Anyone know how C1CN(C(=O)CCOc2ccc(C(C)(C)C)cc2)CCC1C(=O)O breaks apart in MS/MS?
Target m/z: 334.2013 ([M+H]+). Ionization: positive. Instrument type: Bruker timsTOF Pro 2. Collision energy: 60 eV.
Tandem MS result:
{184.097, 16%};{156.103, 23%};{156.066, 15%};{149.061, 13%};{138.055, 12%};{130.087, 21%}
{128.071, 30%};{112.077, 72%};{110.061, 67%};{107.050, 34%};{95.050, 12%};{94.066, 18%}
{91.054, 10%};{84.081, 100%};{82.065, 43%};{79.055, 11%};{77.039, 31%};{69.071, 8%}
{67.055, 54%};{65.039, 10%}
